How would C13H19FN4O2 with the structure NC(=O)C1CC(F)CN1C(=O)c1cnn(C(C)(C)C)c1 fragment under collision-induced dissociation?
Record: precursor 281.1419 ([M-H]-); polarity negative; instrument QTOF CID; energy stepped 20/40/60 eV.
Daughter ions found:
107.061 40 C6H7N2-
123.092 264 C7H11N2-
137.035 36 C6H5N2O2-
157.040 28
166.098 249 C8H12N3O-
218.130 47 C12H16N3O-
261.136 999 C13H17N4O2-
281.144 82 C13H18FN4O2-
CCS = 166.8
